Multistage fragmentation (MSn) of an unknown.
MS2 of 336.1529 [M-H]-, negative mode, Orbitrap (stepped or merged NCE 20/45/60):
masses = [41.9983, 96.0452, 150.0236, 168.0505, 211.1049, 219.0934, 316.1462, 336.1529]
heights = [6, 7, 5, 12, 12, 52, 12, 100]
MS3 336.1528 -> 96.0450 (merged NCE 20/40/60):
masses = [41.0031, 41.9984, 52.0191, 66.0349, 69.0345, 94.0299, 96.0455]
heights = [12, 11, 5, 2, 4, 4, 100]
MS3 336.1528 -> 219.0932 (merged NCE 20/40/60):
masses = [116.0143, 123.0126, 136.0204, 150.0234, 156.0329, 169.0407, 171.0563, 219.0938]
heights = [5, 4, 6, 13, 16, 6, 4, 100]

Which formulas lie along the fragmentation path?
C17H20F2N3O2- -(C12H14F2N2O)-> C5H6NO-
Formula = C17H21F2N3O2
Smiles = O=C1CCCC(C(=O)Nc2cc(F)c(F)cc2N2CCCCC2)N1
